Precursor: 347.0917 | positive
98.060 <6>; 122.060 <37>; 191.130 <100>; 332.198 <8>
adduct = [M+H]+
neutral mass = 346.0833
formula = C16H15ClN4O3
fragments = 122.060 C7H8NO+; 98.060 C5H8NO+
smiles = N#Cc1ccc(Cl)c(C(=O)NC2COCC2Oc2cnn(C)c2)c1
instrument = Bruker timsTOF Pro 2
collision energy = 20 eV
ccs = 195.2
